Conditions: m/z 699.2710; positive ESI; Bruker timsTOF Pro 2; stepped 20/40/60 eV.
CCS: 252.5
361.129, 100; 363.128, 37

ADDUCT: [2M+Na]+
NEUTRAL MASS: 338.1397
FORMULA: C17H23ClN2O3
